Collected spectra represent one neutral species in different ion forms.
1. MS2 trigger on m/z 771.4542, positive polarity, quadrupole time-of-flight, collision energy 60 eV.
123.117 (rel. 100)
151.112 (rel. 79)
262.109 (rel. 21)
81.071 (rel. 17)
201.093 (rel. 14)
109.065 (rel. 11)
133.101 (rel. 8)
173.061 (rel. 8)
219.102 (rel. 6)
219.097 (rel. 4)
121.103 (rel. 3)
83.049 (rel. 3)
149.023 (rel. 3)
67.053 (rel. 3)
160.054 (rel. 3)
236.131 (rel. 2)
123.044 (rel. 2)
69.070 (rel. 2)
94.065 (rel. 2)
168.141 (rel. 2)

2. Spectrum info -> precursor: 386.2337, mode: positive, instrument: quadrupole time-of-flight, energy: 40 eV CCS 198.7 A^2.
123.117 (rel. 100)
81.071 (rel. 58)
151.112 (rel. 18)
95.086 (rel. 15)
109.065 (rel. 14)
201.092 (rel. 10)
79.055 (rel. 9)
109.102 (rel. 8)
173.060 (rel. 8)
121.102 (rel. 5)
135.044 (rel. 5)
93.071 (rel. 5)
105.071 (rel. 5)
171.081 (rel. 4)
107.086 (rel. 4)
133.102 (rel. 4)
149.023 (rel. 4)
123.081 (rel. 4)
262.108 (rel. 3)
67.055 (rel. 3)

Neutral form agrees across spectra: 385.2235 from 771.4542 as [2M+H]+, 385.2264 from 386.2337 as [M+H]+.
FORMULA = C23H31NO4
FRAGMENTS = from the [M+H]+ precursor, 151.112 C10H15O+, 123.117 C9H15+, 109.065 C7H9O+, 95.086 C7H11+, 81.071 C6H9+
SMILES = CC(C)=CC1C(C(=O)NCC2(c3ccc4c(c3)OCO4)CCOCC2)C1(C)C
